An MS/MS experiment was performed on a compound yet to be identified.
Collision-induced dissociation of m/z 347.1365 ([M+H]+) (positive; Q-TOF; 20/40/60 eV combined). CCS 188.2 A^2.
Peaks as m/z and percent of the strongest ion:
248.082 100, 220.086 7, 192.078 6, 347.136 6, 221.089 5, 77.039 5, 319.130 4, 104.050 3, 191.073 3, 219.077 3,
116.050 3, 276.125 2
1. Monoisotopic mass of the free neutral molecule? 346.1291
2. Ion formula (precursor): C17H15N8O+
3. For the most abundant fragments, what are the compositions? 248.082 C15H10N3O+; 220.086 C14H10N3+; 77.039 C6H5+
4. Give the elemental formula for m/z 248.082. C15H10N3O+
5. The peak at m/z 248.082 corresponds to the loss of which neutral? C2H5N5
6. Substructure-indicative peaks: 77.039 = phenyl
7. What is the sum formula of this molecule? C17H14N8O
8. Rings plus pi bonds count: 15
9. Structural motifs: amide; benzene ring; pyridine; pyrazole
10. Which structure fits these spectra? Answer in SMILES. c1(CNC(=O)c2cn(-c3ccccc3)nc2-c2cccnc2)nnn[nH]1
